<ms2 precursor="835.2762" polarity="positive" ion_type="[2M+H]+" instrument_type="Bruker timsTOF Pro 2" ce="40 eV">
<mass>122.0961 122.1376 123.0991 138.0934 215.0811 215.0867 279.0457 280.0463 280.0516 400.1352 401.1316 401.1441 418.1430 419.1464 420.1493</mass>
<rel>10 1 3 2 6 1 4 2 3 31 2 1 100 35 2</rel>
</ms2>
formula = C20H23N3O5S
fragments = 418.1430 C20H24N3O5S+; 122.0961 C8H12N+
smiles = Cc1nc(C)c(C(=O)Nc2ccc(S(=O)(=O)N3CC4CC5CC4C3C5O)cc2)o1
name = N-[4-({2-hydroxy-4-azatricyclo[4.2.1.0,3,7]nonan-4-yl}sulfonyl)phenyl]-2,4-dimethyl-1,3-oxazole-5-carboxamide
